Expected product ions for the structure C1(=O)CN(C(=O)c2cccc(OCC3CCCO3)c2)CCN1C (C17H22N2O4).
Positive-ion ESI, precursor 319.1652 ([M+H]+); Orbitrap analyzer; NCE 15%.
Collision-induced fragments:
30-100%:
205.0859 [C12H13O3+] / 319.1651 [C17H23N2O4+]
5-30%:
121.0283 [C7H5O2+] / 235.1077 [C12H15N2O3+]
0-5%:
85.0647 [C5H9O+] / 223.0965 / 262.1439 [C15H20NO3+]
